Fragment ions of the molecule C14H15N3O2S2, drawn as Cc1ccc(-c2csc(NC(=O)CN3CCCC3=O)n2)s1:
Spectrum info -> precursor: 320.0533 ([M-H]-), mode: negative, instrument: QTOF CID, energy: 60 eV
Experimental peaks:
(70.984, 6) (93.046, 2) (134.003, 3) (152.984, 25) (159.006, 8) (161.015, 5) (166.061, 100) (193.999, 8)
